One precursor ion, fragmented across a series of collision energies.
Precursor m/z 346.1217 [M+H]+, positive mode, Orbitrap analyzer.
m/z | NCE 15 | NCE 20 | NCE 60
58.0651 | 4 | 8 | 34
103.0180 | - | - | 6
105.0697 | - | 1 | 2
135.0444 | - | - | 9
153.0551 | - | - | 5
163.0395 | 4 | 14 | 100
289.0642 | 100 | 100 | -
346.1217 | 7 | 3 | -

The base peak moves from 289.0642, C14H13N2O3S+, at the lowest energy to 163.0395, C9H7O3+, at the highest.
Q: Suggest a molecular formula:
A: C17H19N3O3S
Q: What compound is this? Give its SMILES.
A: CCN1CCc2nc(NC(=O)c3ccc(C(=O)OC)cc3)sc2C1
Q: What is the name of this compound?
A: METHYL 4-({5-ETHYL-4H,5H,6H,7H-[1,3]THIAZOLO[5,4-C]PYRIDIN-2-YL}CARBAMOYL)BENZOATE
